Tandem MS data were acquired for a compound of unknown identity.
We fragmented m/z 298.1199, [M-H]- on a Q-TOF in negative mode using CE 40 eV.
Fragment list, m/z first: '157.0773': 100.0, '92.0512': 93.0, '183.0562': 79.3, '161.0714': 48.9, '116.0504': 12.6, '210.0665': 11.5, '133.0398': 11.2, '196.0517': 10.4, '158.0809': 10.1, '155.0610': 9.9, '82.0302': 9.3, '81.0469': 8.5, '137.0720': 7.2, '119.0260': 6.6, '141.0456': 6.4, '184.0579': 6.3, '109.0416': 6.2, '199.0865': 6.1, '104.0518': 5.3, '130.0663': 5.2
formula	C16H17N3O3
smiles	c1cccc(-n2ncc(C(=O)N(CC(=O)O)C3CC3)c2C)c1
